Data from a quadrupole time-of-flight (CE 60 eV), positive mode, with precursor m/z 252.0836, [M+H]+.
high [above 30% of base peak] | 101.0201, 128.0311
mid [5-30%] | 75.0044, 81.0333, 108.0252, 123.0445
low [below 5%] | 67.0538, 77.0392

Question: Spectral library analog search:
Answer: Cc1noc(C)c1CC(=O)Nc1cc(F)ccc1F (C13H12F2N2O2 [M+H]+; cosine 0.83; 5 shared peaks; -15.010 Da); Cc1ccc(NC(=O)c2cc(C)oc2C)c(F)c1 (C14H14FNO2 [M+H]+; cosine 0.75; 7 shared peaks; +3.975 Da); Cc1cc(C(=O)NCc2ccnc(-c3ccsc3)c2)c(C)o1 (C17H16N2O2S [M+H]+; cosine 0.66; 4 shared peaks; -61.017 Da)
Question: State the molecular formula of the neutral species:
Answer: C13H11F2NO2
Question: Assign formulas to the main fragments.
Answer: 128.0311 C6H4F2N+, 123.0445 C7H7O2+, 81.0333 C5H5O+
Question: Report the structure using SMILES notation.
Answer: Cc1cc(C(=O)Nc2ccc(F)cc2F)c(C)o1
